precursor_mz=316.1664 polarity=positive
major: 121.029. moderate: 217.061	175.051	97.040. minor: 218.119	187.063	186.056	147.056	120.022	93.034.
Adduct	[M+H]+
Formula	C17H21N3O3
Fragments	217.061 C11H9N2O3+; 175.051 C9H7N2O2+; 121.029 C7H5O2+
Smiles	Cc1nc(COc2ccccc2C(=O)N2CCC(C)CC2)no1
Instrument	Bruker timsTOF Pro 2
Collision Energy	40 eV
Ccs	171.8
